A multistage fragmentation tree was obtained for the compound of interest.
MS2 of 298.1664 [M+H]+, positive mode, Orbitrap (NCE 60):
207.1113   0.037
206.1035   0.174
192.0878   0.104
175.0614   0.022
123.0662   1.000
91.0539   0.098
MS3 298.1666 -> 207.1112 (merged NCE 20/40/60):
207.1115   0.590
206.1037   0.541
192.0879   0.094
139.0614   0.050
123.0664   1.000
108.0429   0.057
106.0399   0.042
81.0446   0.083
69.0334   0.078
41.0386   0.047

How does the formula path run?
C16H20N5O+ -(C7H7)-> C9H13N5O+
formula	C16H19N5O
smiles	Cn1ncc(-c2noc(C(C)(C)Cc3ccccc3)n2)c1N
